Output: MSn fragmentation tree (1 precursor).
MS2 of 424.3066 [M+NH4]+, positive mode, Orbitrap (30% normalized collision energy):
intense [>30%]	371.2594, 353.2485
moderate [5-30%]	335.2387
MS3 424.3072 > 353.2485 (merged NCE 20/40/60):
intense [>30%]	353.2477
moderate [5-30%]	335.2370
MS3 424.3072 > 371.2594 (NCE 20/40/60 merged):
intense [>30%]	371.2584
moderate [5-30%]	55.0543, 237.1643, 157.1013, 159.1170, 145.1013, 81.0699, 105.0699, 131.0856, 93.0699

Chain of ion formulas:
C24H42NO5+ -(H9NO3)-> C24H33O2+
C24H42NO5+ -(H7NO2)-> C24H35O3+
formula: C24H38O5
class: Bile acids, alcohols and derivatives
np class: Terpenoids / Steroids
smiles: CC(CCC(=O)O)C1CCC2C3C(O)CC4CC(=O)CCC4(C)C3CC(O)C12C
name: 7 alpha,12alpha-Dihydroxy-3-ketocholanic acid
